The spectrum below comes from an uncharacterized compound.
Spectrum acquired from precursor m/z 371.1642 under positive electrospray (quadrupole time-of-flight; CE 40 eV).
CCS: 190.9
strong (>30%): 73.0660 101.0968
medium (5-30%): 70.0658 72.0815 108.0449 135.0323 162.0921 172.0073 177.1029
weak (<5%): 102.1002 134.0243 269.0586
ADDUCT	[M+H]+
FORMULA	C17H26N2O5S
SMILES	CCOC(C(=O)Nc1cc(S(=O)(=O)N2CCCC2)ccc1O)C(C)C
NAME	2-ethoxy-N-[2-hydroxy-5-(pyrrolidine-1-sulfonyl)phenyl]-3-methylbutanamide
